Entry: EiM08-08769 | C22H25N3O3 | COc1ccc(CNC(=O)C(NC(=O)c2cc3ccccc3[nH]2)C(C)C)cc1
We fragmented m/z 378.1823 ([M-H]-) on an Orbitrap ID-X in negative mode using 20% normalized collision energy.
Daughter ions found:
**Minor** 42.021; 116.050 [C8H6N-]
**Moderate** 241.097 [C14H13N2O2-]; 261.123 [C14H17N2O3-]
**Major** 279.112; 378.180 [C22H24N3O3-]
